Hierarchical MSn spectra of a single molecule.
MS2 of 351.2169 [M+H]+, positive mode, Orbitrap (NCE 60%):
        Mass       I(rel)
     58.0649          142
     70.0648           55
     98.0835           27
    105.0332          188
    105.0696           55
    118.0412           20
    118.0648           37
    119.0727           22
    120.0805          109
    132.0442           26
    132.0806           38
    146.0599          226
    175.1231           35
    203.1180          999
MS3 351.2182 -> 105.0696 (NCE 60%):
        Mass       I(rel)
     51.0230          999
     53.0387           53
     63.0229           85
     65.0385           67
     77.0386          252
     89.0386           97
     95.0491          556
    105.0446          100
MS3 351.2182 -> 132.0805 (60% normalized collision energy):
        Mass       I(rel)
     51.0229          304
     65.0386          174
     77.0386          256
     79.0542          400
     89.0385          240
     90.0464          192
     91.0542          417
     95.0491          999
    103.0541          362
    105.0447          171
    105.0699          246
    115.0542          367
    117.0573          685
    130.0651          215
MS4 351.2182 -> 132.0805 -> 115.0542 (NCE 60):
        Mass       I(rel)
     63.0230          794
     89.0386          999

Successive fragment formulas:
C21H27N4O+ -(C13H18N4O)-> C8H9+
C21H27N4O+ -(C12H17N3O)-> C9H10N+ -(H3N)-> C9H7+
Q: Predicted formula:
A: C21H26N4O
Q: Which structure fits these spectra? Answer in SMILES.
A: CN1CCN(c2ccc(C(=O)Nc3ccc(C4CC4N)cc3)cc2)CC1
